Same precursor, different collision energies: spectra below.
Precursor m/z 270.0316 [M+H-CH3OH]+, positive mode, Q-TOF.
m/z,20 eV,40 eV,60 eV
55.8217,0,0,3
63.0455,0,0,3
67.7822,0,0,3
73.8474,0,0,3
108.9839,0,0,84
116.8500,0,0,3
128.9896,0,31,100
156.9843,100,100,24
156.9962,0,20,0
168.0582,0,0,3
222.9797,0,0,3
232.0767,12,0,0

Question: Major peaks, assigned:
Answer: 128.9896 C6H3ClF+, 108.9839 C6H2Cl+
Question: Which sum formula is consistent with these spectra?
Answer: C13H13ClFNO4
Question: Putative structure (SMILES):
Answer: C1(O)CC(NC(=O)c2cccc(Cl)c2F)(C(=O)OC)C1
